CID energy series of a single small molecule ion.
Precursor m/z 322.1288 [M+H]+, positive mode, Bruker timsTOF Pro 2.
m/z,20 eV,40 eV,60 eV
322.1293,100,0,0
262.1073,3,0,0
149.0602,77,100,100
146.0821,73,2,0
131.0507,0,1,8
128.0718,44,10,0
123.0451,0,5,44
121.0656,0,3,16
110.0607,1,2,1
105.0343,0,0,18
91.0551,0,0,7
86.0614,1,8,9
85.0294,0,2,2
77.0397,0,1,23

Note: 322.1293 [C16H20NO6+] is the top peak at low CE, replaced by 149.0602 [C9H9O2+] once the energy is high.
FRAGMENTS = 149.0602 C9H9O2+; 146.0821 C6H12NO3+; 128.0718 C6H10NO2+; 123.0451 C7H7O2+; 121.0656 C8H9O+; 105.0343 C7H5O+; 77.0397 C6H5+
FORMULA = C16H19NO6
SMILES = O=C(O)CC1CN(C(=O)Cc2ccc3c(c2)OCCO3)CCO1
